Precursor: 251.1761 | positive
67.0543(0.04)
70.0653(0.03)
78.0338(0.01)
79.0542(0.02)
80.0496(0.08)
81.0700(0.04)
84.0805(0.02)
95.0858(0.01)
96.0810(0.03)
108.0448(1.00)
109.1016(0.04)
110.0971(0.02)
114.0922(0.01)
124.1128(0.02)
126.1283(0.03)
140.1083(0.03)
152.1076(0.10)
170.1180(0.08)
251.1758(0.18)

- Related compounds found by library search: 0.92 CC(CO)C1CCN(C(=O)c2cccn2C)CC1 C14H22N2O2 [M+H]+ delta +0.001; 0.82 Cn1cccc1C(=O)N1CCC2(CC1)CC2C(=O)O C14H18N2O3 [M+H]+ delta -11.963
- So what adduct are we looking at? [M+H]+
- What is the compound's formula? C14H22N2O2
- Key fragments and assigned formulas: 170.1180 C9H16NO2+, 152.1076 C9H14NO+, 109.1016 C8H13+, 108.0448 C6H6NO+, 96.0810 C6H10N+, 81.0700 C6H9+, 80.0496 C5H6N+, 67.0543 C5H7+
- What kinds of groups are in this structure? amide; alcohol
- Structural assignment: Cn1cccc1C(=O)N1CCCC(CCO)CC1
- Instrument: Bruker timsTOF Pro 2
- Energy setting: 20/40/60 eV combined
- Collision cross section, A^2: 156.2
